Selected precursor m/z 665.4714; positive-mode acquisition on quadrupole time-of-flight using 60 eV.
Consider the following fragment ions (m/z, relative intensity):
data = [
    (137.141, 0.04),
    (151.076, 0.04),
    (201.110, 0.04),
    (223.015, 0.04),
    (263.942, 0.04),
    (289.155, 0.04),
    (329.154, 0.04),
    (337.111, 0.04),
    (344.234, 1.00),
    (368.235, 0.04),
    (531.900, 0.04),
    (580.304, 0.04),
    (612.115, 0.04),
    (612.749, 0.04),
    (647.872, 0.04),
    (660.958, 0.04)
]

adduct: [2M+Na]+
formula: C18H31N3O2
smiles: CN(CCN(CCN1CCCCC1)C(=O)C1CC1)C(=O)C1CC1
